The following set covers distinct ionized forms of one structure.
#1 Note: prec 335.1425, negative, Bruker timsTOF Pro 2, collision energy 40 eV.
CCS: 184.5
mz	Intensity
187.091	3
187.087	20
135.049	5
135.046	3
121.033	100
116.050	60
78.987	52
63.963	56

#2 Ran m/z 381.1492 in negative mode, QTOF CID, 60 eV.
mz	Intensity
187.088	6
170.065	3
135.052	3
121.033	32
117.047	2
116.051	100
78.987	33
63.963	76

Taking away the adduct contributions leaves 336.1498 from 335.1425 as [M-H]-; 336.1510 from 381.1492 as [M+HCOO]-.
Candidate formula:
C17H24N2O3S
Identify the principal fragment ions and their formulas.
from the [M-H]- precursor, 187.087 C11H11N2O-, 121.033 C4H9O2S-, 116.050 C8H6N-, 78.987 CH3O2S-, 63.963 O2S-
Enter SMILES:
CC(C)(C)S(=O)(=O)CCNC(=O)CCn1ccc2ccccc21
